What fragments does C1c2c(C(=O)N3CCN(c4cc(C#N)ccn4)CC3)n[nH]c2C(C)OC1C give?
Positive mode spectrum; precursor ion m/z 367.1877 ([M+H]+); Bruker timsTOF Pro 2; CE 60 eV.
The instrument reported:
67.0185(2) [C4H3O+] 77.0393(7) 80.0500(4) [C5H6N+] 135.0563(100) [C7H7N2O+] 146.0722(10) [C8H8N3+] 179.0829(21) [C9H11N2O2+]
Collision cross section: 191.8
